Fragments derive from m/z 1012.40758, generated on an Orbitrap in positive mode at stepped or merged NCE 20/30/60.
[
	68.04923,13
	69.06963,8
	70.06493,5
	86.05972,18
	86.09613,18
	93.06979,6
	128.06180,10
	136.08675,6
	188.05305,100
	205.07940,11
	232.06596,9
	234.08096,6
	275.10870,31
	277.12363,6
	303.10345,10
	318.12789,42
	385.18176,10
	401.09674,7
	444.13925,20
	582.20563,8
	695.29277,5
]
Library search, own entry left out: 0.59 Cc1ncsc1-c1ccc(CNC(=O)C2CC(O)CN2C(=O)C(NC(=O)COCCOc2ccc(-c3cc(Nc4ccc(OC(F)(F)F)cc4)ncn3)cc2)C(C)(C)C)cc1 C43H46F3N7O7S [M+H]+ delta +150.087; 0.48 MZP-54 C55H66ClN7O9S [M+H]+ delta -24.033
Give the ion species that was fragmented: [M+H]+
Determine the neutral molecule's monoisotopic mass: 1011.4014
Write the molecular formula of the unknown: C50H62ClN11O6S2
Annotate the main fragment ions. 205.07940 C11H13N2S+, 188.05305 C11H10NS+, 70.06493 C4H8N+
SMILES: Cc1nc(Nc2ncc(C(=O)Nc3c(C)cccc3Cl)s2)cc(N2CCN(C(=O)CCCCCCC(=O)NC(C(=O)N3CC(O)CC3C(=O)NCc3ccc(-c4scnc4C)cc3)C(C)(C)C)CC2)n1
